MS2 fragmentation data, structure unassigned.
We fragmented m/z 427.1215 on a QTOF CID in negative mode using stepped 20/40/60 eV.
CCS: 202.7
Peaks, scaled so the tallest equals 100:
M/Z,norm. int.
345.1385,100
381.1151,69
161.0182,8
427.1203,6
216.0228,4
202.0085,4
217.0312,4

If [M+HCOO]- is correct, the neutral compound is 427.1215 - 44.9982 = 382.1233 Da.
formula_candidates=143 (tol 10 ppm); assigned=C17H23ClN4O2S; error=+0.7 ppm; rdbe=8
Annotated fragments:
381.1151 C17H22ClN4O2S-, loss of formic acid from the adduct (CH2O2)
345.1385 C17H21N4O2S-, loss of CH3ClO2
202.0085 C9H4N3OS-, loss of C9H20ClNO3
161.0182 C8H5N2S-, loss of C10H19ClN2O4
Substructures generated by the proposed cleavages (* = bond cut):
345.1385 *c1ccc(-c2nn(C)cc2C(=O)NCCN2CCOC(C)(C)C2)s1
202.0085 *NC(=O)c1cn(C)nc1-c1ccc(*)s1
161.0182 *c1ccc(-c2nn(C)cc2*)s1
It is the C17H23ClN4O2S compound drawn as Cn1cc(C(=O)NCCN2CCOC(C)(C)C2)c(-c2ccc(Cl)s2)n1.
